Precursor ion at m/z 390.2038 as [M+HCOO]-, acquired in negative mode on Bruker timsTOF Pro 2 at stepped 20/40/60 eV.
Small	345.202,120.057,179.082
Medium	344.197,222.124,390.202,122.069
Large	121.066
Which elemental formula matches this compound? C19H27N3O3. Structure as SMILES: Cc1cc(C)cc(OCCNC(=O)NC2CCC(=O)NC23CCC3)c1.
